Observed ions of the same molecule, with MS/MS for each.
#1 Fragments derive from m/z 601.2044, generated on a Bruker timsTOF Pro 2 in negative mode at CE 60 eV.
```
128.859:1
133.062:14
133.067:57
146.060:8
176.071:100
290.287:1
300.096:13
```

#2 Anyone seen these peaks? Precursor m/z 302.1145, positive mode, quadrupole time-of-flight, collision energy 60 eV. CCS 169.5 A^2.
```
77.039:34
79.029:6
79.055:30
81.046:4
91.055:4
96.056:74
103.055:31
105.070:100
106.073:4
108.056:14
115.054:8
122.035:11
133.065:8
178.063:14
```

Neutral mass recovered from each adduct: 301.1058 from 601.2044 as [2M-H]-; 301.1072 from 302.1145 as [M+H]+.
1. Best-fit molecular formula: C15H15N3O4
2. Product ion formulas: from the [2M-H]- precursor, 176.071 C10H10NO2-; 146.060 C9H8NO-; 133.067 C9H9O-
3. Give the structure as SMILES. O=C(O)Cn1ccc(NC(=O)C2COc3ccccc3C2)n1
4. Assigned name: 2-[3-(3,4-dihydro-2H-1-benzopyran-3-amido)-1H-pyrazol-1-yl]acetic acid
